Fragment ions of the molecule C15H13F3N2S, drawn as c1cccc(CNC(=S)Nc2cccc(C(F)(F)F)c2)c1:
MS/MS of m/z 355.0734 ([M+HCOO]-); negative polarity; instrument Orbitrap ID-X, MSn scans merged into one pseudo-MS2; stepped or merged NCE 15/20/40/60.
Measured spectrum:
large [30-100%] at m/z 160.038 [C7H5F3N-] 309.068 [C15H12F3N2S-].
medium [5-30%] at m/z 57.976 [CNS-] 120.026 [C7H3FN-] 148.023 [C8H6NS-].
